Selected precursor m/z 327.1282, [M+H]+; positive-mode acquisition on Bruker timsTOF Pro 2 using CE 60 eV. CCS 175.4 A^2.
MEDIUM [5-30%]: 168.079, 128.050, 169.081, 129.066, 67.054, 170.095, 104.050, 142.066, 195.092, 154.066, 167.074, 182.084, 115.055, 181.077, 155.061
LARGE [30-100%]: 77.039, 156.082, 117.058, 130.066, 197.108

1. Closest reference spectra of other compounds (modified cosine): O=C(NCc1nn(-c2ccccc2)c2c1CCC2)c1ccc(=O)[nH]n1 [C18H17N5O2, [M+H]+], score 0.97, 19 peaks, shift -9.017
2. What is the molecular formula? C17H18N4OS
3. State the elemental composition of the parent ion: C17H19N4OS+
4. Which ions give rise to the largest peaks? 197.108 C13H13N2+, 168.079 C12H10N+, 77.039 C6H5+
5. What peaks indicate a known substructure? 77.039 = phenyl
6. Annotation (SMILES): Cc1nc(CSCc2nn(-c3ccccc3)c3c2CCC3)no1
